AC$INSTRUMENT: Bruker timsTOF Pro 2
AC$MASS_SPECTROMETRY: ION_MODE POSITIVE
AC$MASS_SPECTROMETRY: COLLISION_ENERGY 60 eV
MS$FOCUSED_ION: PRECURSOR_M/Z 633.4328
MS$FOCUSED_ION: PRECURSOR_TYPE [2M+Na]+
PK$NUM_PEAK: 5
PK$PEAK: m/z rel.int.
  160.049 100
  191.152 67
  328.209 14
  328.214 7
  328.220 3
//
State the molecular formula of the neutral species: C16H27N5O. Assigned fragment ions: 328.209 C16H27N5NaO+, 191.152 C10H20N2Na+, 160.049 C6H7N3NaO+. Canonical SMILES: Cc1cc(NC(=O)N2CCC(CN3CCCCC3)C2)nn1C.
